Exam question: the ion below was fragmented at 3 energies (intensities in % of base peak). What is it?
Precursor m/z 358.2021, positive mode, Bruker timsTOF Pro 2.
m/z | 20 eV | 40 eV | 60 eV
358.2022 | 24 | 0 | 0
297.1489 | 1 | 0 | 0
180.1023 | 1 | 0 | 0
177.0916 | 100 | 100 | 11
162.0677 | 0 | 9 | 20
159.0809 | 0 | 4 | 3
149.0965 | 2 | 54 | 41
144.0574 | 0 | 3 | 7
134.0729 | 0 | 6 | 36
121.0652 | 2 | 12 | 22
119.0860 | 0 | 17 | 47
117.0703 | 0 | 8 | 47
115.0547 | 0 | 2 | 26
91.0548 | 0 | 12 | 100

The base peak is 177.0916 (C11H13O2+) when the collision energy is low and 91.0548 (C7H7+) when it is high.
{"adduct": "[M+H]+", "fragments": "177.0916 C11H13O2+, 162.0677 C10H10O2+, 149.0965 C10H13O+, 134.0729 C9H10O+, 121.0652 C8H9O+, 119.0860 C9H11+, 117.0703 C9H9+, 115.0547 C9H7+", "formula": "C21H27NO4", "smiles": "COc1cc2c(c(CN(CCO)Cc3ccccc3OC)c1)OC(C)C2", "name": "2-{[(5-methoxy-2-methyl-2,3-dihydro-1-benzofuran-7-yl)methyl][(2-methoxyphenyl)methyl]amino}ethan-1-ol"}
